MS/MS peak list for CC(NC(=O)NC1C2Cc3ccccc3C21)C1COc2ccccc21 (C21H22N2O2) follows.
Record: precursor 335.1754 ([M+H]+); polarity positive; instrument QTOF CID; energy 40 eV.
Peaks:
mz,intensity,formula
91.0546,156,C7H7+
119.0860,26,C9H11+
127.0547,44,C10H7+
128.0624,140,C10H8+
129.0704,999,C10H9+
146.0968,293,C10H12N+
147.0813,134,C10H11O+
CCS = 177.2
